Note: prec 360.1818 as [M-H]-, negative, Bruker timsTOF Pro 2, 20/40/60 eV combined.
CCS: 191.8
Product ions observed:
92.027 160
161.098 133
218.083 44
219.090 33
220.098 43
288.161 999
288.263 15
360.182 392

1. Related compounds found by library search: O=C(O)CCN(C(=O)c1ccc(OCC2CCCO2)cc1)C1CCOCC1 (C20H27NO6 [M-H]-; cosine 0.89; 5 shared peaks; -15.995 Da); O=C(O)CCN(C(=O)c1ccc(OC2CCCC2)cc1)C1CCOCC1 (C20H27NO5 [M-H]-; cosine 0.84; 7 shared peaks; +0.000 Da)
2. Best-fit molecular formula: C20H27NO5
3. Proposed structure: c1(C(=O)N(CCC(=O)O)C2CCOCC2)cccc(OC2CCCC2)c1
